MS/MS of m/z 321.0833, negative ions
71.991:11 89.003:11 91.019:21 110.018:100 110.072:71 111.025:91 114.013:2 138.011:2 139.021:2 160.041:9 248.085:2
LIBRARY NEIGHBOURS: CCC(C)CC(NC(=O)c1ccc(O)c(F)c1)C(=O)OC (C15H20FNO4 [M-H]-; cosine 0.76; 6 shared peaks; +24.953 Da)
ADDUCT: [M-H]-
FORMULA: C14H15FN4O2S
PRECURSOR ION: C14H14FN4O2S-
FRAGMENTS: 160.041 C9H6NO2-, 111.025 C6H4FO-, 91.019 C6H3O-, 89.003 C6HO-
SMILES: Cc1nsc(N2CCN(C(=O)c3ccc(O)cc3F)CC2)n1
NAME: 3-fluoro-4-[4-(3-methyl-1,2,4-thiadiazol-5-yl)piperazine-1-carbonyl]phenol
INSTRUMENT: Bruker timsTOF Pro 2
COLLISION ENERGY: 60 eV
CCS: 178.3
